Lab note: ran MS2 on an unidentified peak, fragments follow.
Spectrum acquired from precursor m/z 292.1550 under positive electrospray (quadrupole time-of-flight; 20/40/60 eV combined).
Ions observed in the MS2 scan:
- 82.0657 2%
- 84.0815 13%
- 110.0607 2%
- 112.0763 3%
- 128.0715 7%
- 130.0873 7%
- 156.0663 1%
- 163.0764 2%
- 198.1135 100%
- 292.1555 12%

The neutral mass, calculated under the [M+H]+ assumption, is 292.1550 - 1.0073 = 291.1477 Da.
Formula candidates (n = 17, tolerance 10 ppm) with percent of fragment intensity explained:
C9H21N7O2S -0.1 ppm, 100%
C13H22FNO5 -1.6 ppm, 99%
C16H21NO4 +2.3 ppm, 100%
C11H22ClN5O2 +5.2 ppm, 99%
C9H18FN7O3 +7.6 ppm, 100%
Tie-break: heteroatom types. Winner C16H21NO4 (+2.3 ppm, RDBE 7); runner-up C9H21N7O2S needs more element kinds.
Fragments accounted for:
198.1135 C10H16NO3+, loss of C6H6O
130.0873 C6H12NO2+, loss of C10H10O2
128.0715 C6H10NO2+, loss of C10H12O2
84.0815 C5H10N+, loss of C11H12O4
Likely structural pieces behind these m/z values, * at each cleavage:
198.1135 *CCCC(=O)N1CCC(C)(C(=O)O)C1
130.0873 *N1CCC(C)(C(=O)O)C1
128.0715 *N1CCC(C)(C(=O)O)C1
84.0815 *N1CCC(*)(C)C1
Structure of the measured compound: 3-methyl-1-(4-phenoxybutanoyl)pyrrolidine-3-carboxylic acid, C16H21NO4, C(=O)(CCCOc1ccccc1)N1CCC(C)(C(=O)O)C1.
